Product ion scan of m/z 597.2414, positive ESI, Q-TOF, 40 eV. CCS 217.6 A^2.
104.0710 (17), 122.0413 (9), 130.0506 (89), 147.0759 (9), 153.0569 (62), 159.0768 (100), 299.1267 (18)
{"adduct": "[2M+H]+", "formula": "C13H18N2O6", "precursor_ion": "C26H37N4O12+", "groups": "carboxylic acid, ester, methoxy, urea, furan", "smiles": "COC(=O)c1cc(CNC(=O)N(C)CCC(=O)O)oc1C"}
